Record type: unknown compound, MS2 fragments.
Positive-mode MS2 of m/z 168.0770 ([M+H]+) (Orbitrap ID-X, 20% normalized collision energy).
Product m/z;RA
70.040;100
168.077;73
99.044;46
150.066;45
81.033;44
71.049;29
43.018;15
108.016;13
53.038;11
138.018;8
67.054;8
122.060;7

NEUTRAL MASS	167.0695
NEUTRAL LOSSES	H2O (water) to 150.066
FORMULA	C7H9N3O2
RDBE	5
GROUPS	carboxylic acid
SMILES	O=C(O)C1CC(n2ccnn2)C1
